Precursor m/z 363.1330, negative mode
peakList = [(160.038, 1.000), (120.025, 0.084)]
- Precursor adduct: [M-H]-
- Which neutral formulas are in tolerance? C19H19F3N2O2 (+1.1 ppm), C9H17F5N8O2 (+2.2 ppm), C12H24F4N4S2 (+6.7 ppm), C22H16N6 (-9.2 ppm); 94 CHNOPSFCl formulas within 10 ppm
- Neutral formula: C19H19F3N2O2
- Which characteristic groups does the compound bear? amide, benzene ring, trifluoromethyl
- Proposed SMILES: CC(=O)NC(CC(=O)Nc1ccc(C(F)(F)F)cc1)c1ccc(C)cc1
- MS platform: Bruker timsTOF Pro 2
- CE: 60 eV
- Collision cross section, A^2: 197.6
